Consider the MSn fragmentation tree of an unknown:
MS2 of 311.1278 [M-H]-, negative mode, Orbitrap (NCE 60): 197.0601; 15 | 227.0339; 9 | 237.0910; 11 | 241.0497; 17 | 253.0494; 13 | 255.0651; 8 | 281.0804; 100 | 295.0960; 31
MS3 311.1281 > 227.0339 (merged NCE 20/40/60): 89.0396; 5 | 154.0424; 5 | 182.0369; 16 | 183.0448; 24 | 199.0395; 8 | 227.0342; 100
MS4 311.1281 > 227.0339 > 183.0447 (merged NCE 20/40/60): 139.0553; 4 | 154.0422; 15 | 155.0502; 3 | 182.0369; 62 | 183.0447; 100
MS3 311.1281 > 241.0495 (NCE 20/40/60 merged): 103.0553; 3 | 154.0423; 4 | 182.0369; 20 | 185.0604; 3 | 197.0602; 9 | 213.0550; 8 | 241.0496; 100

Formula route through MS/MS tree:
C19H19O4- -(C6H12)-> C13H7O4- -(CO2)-> C12H7O2-
C19H19O4- -(C5H10)-> C14H9O4-
1. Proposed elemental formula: C19H20O4
2. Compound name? nor-Dentatin
3. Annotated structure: C=CC(C)(C)c1c2c(c(O)c3ccc(=O)oc13)C=CC(C)(C)O2
4. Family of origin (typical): Rutaceae
